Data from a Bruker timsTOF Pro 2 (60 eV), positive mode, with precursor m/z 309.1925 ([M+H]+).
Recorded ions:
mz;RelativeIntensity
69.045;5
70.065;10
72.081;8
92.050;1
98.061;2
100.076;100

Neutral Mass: 308.1848
Precursor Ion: C15H25N4O3+
Fragments: 100.076 C5H10NO+; 72.081 C4H10N+; 70.065 C4H8N+; 69.045 C3H5N2+
Diagnostic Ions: 100.076 = methylene-morpholinium
Formula: C15H24N4O3
Rdbe: 6
Groups: amide, alcohol, tertiary amine, morpholine, imidazole
Name: rac-N-[(1R,2R)-2-hydroxy-4-[(1H-imidazol-1-yl)methyl]cyclopentyl]-2-(morpholin-4-yl)acetamide
Smiles: O=C(CN1CCOCC1)NC1CC(Cn2ccnc2)CC1O
